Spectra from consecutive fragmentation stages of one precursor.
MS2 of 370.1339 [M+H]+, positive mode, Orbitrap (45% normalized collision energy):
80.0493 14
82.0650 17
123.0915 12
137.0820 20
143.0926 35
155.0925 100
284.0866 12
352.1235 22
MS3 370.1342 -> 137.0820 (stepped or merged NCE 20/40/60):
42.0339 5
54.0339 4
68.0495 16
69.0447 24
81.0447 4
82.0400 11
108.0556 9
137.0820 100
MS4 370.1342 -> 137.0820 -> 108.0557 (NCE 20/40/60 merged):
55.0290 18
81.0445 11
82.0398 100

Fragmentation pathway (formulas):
C15H21FN5O3S+ -(C9H12FNO3S)-> C6H9N4+ -(CH3N)-> C5H6N3+
What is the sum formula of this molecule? C15H20FN5O3S
Deduced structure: c1(F)ccc(S(=O)(=O)N2CCN(c3nnc(C(C)O)n3C)CC2)cc1
